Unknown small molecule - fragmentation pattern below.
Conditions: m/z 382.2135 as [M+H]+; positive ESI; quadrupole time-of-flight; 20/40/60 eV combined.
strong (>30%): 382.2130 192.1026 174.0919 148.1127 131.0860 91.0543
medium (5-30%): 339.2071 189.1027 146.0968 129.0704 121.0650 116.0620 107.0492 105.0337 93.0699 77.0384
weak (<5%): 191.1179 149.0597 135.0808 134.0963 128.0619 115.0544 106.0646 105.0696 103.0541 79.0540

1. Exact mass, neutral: 381.2052
2. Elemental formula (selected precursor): C22H28N3O3+
3. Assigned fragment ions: 192.1026 C11H14NO2+, 174.0919 C11H12NO+, 148.1127 C10H14N+, 131.0860 C10H11+, 91.0543 C7H7+
4. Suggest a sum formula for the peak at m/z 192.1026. C11H14NO2+
5. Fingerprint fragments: 91.0543 = benzyl/tropylium, 77.0384 = phenyl
6. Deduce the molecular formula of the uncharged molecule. C22H27N3O3
7. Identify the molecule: N-({3-[(ethylcarbamoyl)methoxy]phenyl}methyl)-3-phenylpyrrolidine-1-carboxamide
8. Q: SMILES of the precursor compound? CCNC(=O)COc1cccc(CNC(=O)N2CCC(c3ccccc3)C2)c1
